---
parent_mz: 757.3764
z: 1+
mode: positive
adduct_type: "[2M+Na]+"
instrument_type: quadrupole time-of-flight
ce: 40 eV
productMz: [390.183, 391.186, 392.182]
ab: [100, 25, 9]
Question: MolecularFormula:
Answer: C18H29N3O3S
